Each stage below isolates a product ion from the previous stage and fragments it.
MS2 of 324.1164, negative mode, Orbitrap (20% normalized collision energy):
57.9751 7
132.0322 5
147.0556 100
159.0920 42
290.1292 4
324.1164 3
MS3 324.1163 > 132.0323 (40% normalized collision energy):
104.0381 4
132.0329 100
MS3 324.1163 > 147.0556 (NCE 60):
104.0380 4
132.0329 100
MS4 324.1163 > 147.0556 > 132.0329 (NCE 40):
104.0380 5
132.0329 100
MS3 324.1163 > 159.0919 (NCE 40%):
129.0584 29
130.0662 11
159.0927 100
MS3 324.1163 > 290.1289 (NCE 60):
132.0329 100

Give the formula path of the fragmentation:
C18H18N3OS- -(C8H7NOS)-> C10H11N2-
C18H18N3OS- -(H2S)-> C18H16N3O-
ADDUCT	[M-H]-
FORMULA	C18H19N3OS
SMILES	c1cc(OC)ccc1NC(=S)NCCc1c[nH]c2ccccc12
